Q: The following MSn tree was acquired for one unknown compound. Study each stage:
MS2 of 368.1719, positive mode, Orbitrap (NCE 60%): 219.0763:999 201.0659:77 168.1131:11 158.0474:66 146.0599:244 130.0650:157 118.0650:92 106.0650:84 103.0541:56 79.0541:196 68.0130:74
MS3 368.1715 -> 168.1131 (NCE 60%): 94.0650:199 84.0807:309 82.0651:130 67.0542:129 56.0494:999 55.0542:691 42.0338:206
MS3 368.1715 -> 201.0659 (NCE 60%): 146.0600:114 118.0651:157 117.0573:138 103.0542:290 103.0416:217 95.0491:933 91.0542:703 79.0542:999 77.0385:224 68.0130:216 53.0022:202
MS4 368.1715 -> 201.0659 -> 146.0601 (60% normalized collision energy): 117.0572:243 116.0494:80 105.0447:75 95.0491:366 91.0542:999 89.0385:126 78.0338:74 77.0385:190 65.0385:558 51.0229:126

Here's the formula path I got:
C19H22N5O3+ -(C11H8N2O2)-> C8H14N3O+
C19H22N5O3+ -(C8H13N3O)-> C11H9N2O2+ -(C2HNO)-> C9H8NO+
{"adduct": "[M+H]+", "formula": "C19H21N5O3", "smiles": "Cc1ccc(-n2[nH]c(C(=O)N3CCC(c4nc(C)no4)CC3)cc2=O)cc1"}
